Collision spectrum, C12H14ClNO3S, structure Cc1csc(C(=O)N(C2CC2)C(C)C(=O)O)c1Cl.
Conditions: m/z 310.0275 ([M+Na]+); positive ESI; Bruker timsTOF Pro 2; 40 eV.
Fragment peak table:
84.0816;100
94.0615;43
124.0502;11
130.0160;43
145.0298;14
158.0381;32
158.9680;45
182.0399;33
184.0320;36
187.0352;45
187.0411;74
212.0700;13
214.0575;26
Collision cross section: 231.4
